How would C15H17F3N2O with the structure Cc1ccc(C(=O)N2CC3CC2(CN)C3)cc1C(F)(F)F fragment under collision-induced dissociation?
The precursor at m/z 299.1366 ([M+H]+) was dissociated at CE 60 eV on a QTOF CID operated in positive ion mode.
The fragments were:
m/z = 77.039 99.024 109.046 119.030 139.036 159.043 186.054 187.039
I = 4 4 79 16 12 100 10 31
annotation = - - - - - [C8H6F3+] [C9H7F3N+] [C9H6F3O+]
